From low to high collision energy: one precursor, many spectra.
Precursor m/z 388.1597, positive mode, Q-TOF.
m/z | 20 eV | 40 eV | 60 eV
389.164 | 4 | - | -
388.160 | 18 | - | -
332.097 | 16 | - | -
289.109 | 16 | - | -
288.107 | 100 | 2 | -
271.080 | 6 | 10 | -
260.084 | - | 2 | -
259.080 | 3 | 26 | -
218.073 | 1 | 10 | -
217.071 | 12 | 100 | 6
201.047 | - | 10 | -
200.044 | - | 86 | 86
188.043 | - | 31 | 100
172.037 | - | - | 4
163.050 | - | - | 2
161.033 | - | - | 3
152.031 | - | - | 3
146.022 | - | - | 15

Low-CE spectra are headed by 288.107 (C11H13F3N5O+); high-CE spectra are headed by 188.043 (C7H5F3N3+).
Adduct: [M+H]+. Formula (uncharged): C16H20F3N5O3. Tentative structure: O=C(NCCC(=O)NCc1nnc2ccc(C(F)(F)F)cn12)OC(C)(C)C.
